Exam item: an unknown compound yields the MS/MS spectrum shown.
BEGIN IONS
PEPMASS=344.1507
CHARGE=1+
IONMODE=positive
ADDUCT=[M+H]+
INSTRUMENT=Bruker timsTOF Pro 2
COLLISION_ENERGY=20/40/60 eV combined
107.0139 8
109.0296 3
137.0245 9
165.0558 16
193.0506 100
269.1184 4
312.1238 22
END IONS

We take [M+H]+, so the intact neutral weighs 344.1507 - 1.0073 = 343.1434 Da.
Candidates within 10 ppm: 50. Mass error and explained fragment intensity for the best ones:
C16H22FNO6 +0.9 ppm, 100%
C12H21N7O3S +2.2 ppm, 100%
C19H21NO5 +4.2 ppm, 100%
C14H22ClN5O3 +6.7 ppm, 100%
Tie-break: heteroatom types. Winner C19H21NO5 (+4.2 ppm, RDBE 10); runner-up C16H22FNO6 needs more element kinds.
Breaking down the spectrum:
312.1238 C18H18NO4+, loss of methanol (CH4O)
269.1184 C17H17O3+, loss of C2H5NO2
193.0506 C10H9O4+, loss of C9H13NO
165.0558 C9H9O3+, loss of C10H13NO2
137.0245 C7H5O3+, loss of C12H17NO2
109.0296 C6H5O2+, loss of C13H17NO3
107.0139 C6H3O2+, loss of C13H19NO3
Fragment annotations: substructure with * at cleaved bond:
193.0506 *C(=O)c1cc(OC)c2c(c1)OCCO2
165.0558 *c1cc(OC)c2c(c1)OCCO2
Pretty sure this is COCc1ccccc1CNC(=O)c1cc(OC)c2c(c1)OCCO2 - formula checks out as C19H21NO5.
